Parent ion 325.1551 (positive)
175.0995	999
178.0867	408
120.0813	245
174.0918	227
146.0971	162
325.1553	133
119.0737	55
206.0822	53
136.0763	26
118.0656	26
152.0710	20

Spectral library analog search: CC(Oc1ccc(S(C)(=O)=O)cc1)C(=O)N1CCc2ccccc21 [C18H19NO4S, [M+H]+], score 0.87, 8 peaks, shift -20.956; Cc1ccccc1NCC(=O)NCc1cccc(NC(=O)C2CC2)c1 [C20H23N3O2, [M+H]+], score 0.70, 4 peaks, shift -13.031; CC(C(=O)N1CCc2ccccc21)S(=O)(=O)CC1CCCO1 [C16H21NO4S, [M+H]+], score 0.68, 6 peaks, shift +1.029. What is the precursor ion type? [M+H]+. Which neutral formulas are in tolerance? C19H20N2O3 (+1.3 ppm), C18H25ClO3 (-4.3 ppm), C19H23ClF2 (+6.8 ppm), C15H26ClFO4 (-7.8 ppm); 42 CHNOPSFCl formulas within 10 ppm. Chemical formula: C19H20N2O3. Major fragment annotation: 206.0822 C11H12NO3+; 178.0867 C10H12NO2+; 175.0995 C11H13NO+; 174.0918 C11H12NO+; 146.0971 C10H12N+; 120.0813 C8H10N+; 119.0737 C8H9N+. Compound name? N-(4-{[1-(2,3-dihydro-1H-indol-1-yl)-1-oxopropan-2-yl]oxy}phenyl)acetamide. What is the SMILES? CC(=O)Nc1ccc(OC(C)C(=O)N2CCc3ccccc32)cc1. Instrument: Bruker timsTOF Pro 2. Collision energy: 20 eV. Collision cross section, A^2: 183.1.
